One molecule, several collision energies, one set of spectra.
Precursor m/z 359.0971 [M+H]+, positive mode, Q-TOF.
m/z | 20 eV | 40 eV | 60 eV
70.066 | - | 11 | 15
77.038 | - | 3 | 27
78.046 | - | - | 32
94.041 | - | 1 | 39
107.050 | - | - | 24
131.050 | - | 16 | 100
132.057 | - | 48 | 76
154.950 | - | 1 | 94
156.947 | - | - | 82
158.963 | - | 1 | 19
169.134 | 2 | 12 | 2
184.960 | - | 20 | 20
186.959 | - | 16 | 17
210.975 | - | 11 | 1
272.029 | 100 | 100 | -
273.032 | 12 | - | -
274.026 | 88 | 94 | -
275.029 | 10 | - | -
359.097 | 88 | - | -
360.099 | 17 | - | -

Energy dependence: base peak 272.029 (C11H15BrNO2+) at low CE -> 131.050 (C9H7O+) at high CE.
Formula: C15H23BrN2O3
Smiles: CC(C)NC(=O)CN(C)CC(O)COc1cccc(Br)c1
Name: 2-{[3-(3-bromophenoxy)-2-hydroxypropyl](methyl)amino}-N-(propan-2-yl)acetamide
